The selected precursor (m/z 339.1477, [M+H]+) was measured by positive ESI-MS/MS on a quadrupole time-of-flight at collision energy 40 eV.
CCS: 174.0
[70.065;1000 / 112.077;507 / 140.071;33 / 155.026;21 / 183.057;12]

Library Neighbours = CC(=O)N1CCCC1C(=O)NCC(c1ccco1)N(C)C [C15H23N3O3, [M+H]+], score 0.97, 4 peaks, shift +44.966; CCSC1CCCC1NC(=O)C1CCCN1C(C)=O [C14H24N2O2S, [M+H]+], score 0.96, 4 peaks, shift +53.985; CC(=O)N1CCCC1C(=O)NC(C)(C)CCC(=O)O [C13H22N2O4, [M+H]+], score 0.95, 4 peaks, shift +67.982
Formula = C17H23ClN2O3
Fragments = 140.071 C7H10NO2+, 112.077 C6H10NO+, 70.065 C4H8N+
Diagnostic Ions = 70.065 = pyrrolinium (proline/pyrrolidine immonium)
Groups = amide, benzene ring, pyrrolidine, aryl chloride
Smiles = CCOc1ccc(Cl)cc1CCNC(=O)C1CCCN1C(C)=O
